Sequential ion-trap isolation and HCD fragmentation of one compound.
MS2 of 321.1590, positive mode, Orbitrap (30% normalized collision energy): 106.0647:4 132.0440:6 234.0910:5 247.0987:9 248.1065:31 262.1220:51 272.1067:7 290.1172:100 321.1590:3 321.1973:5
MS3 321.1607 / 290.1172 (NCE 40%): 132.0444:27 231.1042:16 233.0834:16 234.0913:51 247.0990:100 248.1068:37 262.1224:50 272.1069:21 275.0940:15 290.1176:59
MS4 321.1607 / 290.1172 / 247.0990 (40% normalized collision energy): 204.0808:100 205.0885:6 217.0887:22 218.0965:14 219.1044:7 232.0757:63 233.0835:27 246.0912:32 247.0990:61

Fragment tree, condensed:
C20H21N2O2+, minus CH5N gives C19H16NO2+, minus C2H3O gives C17H13NO+
adduct: [M+H]+
formula: C20H20N2O2
smiles: COc1cccc(-c2[nH]c3ccccc3c2C2CCC(=O)N2C)c1
